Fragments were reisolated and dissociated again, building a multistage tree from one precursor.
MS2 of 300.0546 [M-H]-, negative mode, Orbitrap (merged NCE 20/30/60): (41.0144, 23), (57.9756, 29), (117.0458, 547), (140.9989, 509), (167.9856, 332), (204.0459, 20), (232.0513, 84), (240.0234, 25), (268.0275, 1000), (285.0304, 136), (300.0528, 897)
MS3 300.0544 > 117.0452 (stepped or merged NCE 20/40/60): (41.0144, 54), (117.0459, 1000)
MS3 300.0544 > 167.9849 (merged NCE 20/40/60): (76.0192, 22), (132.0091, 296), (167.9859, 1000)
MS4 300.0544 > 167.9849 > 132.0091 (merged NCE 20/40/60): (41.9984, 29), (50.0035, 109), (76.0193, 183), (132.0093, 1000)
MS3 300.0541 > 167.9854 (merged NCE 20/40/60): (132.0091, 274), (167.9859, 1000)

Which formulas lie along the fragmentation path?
C15H11ClN3O2- -(C8H6ClNO2)-> C7H5N2-
C15H11ClN3O2- -(C8H8N2)-> C7H3ClNO2- -(ClH)-> C7H2NO2-
Formula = C15H12ClN3O2
Smiles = COc1ccc(Cl)cc1NC(=O)c1n[nH]c2ccccc12
